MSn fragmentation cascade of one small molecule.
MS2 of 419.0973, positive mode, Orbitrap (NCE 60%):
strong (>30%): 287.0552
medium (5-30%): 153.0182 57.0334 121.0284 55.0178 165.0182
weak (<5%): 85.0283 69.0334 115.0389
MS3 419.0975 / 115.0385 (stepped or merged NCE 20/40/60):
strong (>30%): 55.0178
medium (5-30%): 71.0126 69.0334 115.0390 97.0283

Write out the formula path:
C20H19O10+, minus C15H12O7 gives C5H7O3+
{"adduct": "[M+H]+", "formula": "C20H18O10", "class": "Flavonoids / Flavonoid glycosides", "np_class": "Shikimates and Phenylpropanoids / Flavonoids", "name": "Juglanin", "smiles": "O=c1c(OC2OC(CO)C(O)C2O)c(-c2ccc(O)cc2)oc2cc(O)cc(O)c12"}
